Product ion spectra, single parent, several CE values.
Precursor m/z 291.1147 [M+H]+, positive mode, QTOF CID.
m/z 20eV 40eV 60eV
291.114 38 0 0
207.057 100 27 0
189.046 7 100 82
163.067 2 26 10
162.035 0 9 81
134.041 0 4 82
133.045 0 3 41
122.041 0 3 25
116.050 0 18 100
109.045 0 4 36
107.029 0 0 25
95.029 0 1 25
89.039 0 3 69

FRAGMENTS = 207.057 C10H8FN2O2+, 189.046 C10H6FN2O+, 163.067 C9H8FN2+, 109.045 C7H6F+, 95.029 C6H4F+
FORMULA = C15H15FN2O3
SMILES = O=C(OC1CCOCC1)c1c[nH]nc1-c1ccccc1F
